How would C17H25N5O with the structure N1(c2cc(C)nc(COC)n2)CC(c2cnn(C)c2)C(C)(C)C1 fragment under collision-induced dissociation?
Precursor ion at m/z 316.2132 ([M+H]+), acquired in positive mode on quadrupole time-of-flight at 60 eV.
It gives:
intense (above 30% of base peak): [80.050 [C5H6N+], 93.045 [C5H5N2+], 94.066 [C6H8N+], 107.062 [C6H7N2+], 119.061 [C7H7N2+], 135.089]
moderate (5-30%): [81.045 [C4H5N2+], 109.077 [C6H9N2+], 120.070 [C7H8N2+], 134.072 [C7H8N3+], 147.080, 148.088 [C8H10N3+], 160.089 [C9H10N3+]]
